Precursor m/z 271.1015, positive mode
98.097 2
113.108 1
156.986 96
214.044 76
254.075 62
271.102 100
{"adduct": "[M+H]+", "candidate_formulas": "C10H17ClF2N2O2 (-1.6 ppm), C13H16ClFN2O (+2.6 ppm), C9H18O9 (-3.2 ppm); 28 CHNOPSFCl formulas within 10 ppm", "formula": "C13H16ClFN2O", "fragments": "254.075 C13H14ClFNO+; 214.044 C10H10ClFNO+; 156.986 C7H3ClFO+", "groups": "amide; secondary amine; benzene ring; piperazine; aryl fluoride; aryl chloride", "smiles": "CC1CN(C(=O)c2c(F)cccc2Cl)CC(C)N1", "instrument": "Bruker timsTOF Pro 2", "collision_energy": "20 eV", "ccs": "161.5"}
